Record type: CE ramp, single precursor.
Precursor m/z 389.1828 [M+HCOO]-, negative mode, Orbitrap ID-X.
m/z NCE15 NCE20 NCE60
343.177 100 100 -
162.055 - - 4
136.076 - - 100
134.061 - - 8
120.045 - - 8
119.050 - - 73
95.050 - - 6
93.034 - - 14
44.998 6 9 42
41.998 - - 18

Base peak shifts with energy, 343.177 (C18H23N4O3-) first, then 136.076 (C8H10NO-) at the top of the ramp.
FRAGMENTS: 343.177 C18H23N4O3-, 136.076 C8H10NO-, 119.050 C8H7O-, 93.034 C6H5O-, 41.998 CNO-
FORMULA: C18H24N4O3
SMILES: Cc1c(C2OCCC2NC(=O)NC(C)c2cccc(O)c2)cnn1C
